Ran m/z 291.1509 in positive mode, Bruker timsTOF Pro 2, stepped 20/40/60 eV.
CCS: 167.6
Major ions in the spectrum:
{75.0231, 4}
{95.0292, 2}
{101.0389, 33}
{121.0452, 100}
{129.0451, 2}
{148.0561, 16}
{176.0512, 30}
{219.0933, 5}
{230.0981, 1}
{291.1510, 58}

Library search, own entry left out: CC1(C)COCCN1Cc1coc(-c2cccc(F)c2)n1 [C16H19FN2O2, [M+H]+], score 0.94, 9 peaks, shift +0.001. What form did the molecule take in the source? [M+H]+. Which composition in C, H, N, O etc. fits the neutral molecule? C16H19FN2O2. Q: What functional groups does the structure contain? tertiary amine, benzene ring, morpholine, aryl fluoride. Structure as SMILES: CC1(C)COCCN1Cc1coc(-c2ccc(F)cc2)n1.
